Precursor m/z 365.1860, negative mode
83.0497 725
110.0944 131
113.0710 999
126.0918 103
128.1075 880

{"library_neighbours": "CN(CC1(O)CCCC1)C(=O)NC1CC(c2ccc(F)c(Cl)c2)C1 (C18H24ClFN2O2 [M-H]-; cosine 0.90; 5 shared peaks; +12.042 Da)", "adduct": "[M+HCOO]-", "candidate_formulas": "C13H28N4O3S (-1.3 ppm), C8H23F3N8O2 (-5.7 ppm), C18H25FN2O2 (-6.9 ppm); 18 CHNOPSFCl formulas within 10 ppm", "formula": "C18H25FN2O2", "groups": "alcohol, urea, benzene ring, aryl fluoride", "smiles": "c1(F)ccc(C2CC(NC(=O)N(C)CC3(O)CCCC3)C2)cc1", "instrument": "Bruker timsTOF Pro 2", "collision_energy": "60 eV", "ccs": "201.2"}
